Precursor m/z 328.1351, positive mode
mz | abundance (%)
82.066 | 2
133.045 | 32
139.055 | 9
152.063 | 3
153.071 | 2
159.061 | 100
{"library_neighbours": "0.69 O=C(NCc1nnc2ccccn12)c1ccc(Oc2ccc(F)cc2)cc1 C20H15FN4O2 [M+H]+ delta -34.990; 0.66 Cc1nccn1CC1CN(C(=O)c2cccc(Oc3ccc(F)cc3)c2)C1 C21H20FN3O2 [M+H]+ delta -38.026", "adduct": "[M+H]+", "candidate_formulas": "C12H24ClFN3O2P (-0.1 ppm), C19H18FNO3 (+2.3 ppm), C10H23FN5O2PS (-4.9 ppm), C12H15F2N7O2 (+7.0 ppm); 47 CHNOPSFCl formulas within 10 ppm", "formula": "C19H18FNO3", "fragments": "159.061 C11H8F+; 139.055 C11H7+", "smiles": "O=C(O)C1C2CN(C(=O)CCc3ccc(F)c4ccccc34)CC21", "instrument": "Bruker timsTOF Pro 2", "collision_energy": "60 eV", "ccs": "175.8"}
